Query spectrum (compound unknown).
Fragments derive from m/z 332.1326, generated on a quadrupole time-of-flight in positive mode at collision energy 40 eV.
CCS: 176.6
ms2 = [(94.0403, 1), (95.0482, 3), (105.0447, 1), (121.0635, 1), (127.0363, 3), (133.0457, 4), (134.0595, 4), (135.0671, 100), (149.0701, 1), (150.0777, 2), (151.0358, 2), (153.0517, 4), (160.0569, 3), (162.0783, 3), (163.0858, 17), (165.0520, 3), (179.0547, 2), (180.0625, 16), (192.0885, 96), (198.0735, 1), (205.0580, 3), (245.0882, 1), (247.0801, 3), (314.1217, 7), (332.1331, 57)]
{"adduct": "[M+H]+", "neutral_mass": "331.1245", "neutral_losses": "H2O (water) to 314.1217", "formula": "C16H15F2N5O", "smiles": "Cc1nnc2ccc(N3CC(O)CC3c3ccc(F)c(F)c3)nn12"}
